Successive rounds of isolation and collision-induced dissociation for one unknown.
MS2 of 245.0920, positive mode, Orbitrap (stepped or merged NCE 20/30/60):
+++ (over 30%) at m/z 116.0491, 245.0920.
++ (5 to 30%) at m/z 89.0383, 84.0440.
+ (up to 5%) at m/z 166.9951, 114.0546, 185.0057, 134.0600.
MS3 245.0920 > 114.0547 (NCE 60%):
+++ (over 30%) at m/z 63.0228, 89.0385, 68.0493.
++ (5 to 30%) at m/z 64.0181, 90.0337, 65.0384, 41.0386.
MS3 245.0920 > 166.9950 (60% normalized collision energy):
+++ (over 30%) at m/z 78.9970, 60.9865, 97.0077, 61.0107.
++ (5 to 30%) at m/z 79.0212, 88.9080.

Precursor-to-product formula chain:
C13H13N2O3+ -(C8H5NO)-> C5H8NO2+
ADDUCT: [M+H]+
FORMULA: C13H12N2O3
SMILES: N#Cc1cccc(CN2C(=O)CCC2C(=O)O)c1
